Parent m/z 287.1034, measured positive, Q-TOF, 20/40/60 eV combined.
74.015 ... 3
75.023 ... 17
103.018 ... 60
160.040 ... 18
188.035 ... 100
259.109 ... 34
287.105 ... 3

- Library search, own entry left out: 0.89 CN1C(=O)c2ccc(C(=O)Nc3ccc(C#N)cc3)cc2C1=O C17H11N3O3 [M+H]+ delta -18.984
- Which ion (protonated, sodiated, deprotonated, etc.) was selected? [M+H-H2O]+
- Formula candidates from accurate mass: C8H13F5N6O (-1.4 ppm), C15H16N2O5 (+2.5 ppm), C9H18F2N2O7 (-5.0 ppm), C10H17ClN6O3 (+5.3 ppm); 49 CHNOPSFCl formulas within 10 ppm
- Elemental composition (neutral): C15H16N2O5
- Putative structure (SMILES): CN1C(=O)c2ccc(C(=O)NCC(C)(C)C(=O)O)cc2C1=O
